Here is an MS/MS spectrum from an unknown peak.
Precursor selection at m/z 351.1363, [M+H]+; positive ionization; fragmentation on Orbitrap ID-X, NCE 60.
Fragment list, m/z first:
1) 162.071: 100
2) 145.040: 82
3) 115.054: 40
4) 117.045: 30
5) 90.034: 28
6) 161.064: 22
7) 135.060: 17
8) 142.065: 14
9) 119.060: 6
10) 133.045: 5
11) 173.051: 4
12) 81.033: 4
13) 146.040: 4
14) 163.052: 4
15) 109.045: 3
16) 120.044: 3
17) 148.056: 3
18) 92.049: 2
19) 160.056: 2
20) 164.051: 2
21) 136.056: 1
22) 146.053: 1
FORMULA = C18H15FN6O
SMILES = O=C(NCCc1c[nH]c2ccc(F)cc12)c1ccccc1-n1cnnn1
